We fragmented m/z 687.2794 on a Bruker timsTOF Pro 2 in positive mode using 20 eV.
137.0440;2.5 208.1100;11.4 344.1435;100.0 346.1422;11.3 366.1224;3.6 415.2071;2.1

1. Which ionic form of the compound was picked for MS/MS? [2M+H]+
2. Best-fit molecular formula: C18H21N3O2S
3. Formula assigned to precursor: C36H43N6O4S2+
4. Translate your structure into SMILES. CNC(=O)c1ccc(CNC(=O)NC2CCCc3sccc32)cc1
5. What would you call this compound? N-methyl-4-({[(4,5,6,7-tetrahydro-1-benzothiophen-4-yl)carbamoyl]amino}methyl)benzamide
